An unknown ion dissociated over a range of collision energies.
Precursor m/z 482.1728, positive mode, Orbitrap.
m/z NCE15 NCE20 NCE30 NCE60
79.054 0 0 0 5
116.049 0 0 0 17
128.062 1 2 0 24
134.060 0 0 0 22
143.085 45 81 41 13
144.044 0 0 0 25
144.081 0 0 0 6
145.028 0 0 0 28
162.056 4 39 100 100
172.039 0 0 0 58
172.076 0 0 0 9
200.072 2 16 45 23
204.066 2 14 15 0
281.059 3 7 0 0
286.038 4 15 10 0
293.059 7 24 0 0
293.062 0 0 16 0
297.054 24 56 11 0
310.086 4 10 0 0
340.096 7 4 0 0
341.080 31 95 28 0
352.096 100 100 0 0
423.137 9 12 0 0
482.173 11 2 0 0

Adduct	[M+H]+
Fragments	423.137 C23H23N2O4S+; 352.096 C15H18N3O5S+; 297.054 C12H13N2O5S+; 293.059 C13H13N2O4S+; 143.085 C11H11+; 128.062 C10H8+
Formula	C25H27N3O5S
Smiles	CCc1noc(NC(C)=O)c1-c1ccc(OC)c(S(=O)(=O)N2CC=C(c3ccccc3)CC2)c1
Name	N-(3-ETHYL-4-{4-METHOXY-3-[(4-PHENYL-1,2,3,6-TETRAHYDROPYRIDIN-1-YL)SULFONYL]PHENYL}-1,2-OXAZOL-5-YL)ACETAMIDE
